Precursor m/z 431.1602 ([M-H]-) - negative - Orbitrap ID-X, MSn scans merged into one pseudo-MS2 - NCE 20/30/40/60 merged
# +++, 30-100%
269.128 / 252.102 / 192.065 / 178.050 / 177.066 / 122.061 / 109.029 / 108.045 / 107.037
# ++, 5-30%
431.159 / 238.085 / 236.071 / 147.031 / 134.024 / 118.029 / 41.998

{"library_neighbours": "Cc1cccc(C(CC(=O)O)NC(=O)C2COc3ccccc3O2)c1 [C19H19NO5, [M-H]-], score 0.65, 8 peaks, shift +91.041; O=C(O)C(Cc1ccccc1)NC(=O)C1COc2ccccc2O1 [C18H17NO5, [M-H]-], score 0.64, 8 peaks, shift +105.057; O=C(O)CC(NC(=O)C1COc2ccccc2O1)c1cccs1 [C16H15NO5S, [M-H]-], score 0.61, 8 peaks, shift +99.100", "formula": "C25H24N2O5", "precursor_ion": "C25H23N2O5-", "fragments": "269.128 C16H17N2O2-, 252.102 C16H14NO2-, 192.065 C10H10NO3-, 122.061 C7H8NO-, 109.029 C6H5O2-", "rdbe": "15", "smiles": "c1cccc(CC(NC(=O)C2COc3ccccc3O2)C(=O)Nc2cccc(OC)c2)c1", "name": "EiM08-08788"}
